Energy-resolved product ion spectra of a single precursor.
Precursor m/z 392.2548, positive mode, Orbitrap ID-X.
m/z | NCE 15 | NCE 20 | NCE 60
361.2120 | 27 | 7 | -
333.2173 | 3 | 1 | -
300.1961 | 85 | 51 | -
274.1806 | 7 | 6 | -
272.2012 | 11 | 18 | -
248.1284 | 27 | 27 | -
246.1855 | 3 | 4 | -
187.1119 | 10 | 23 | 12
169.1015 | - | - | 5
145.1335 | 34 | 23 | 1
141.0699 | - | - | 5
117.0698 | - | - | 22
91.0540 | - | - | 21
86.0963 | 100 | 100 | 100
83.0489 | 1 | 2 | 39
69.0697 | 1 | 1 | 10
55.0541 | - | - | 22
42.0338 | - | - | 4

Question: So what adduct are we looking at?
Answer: [M+H]+
Question: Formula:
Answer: C21H33N3O4
Question: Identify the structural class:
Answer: Organic acids and derivatives > Peptidomimetics > Hybrid peptides
Question: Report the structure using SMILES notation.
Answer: CNC(=O)C(NC(=O)C(CCCc1ccccc1)C(C)N(O)C=O)C(C)(C)C
